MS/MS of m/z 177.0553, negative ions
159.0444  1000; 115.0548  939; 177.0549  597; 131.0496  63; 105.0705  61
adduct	[M-H]-
formula	C10H10O3
fragments	159.0444 C10H7O2-, 131.0496 C9H7O-, 115.0548 C9H7-, 105.0705 C8H9-
smiles	C1c2ccccc2CC1(O)C(=O)O
instrument	Orbitrap ID-X
collision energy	NCE 20
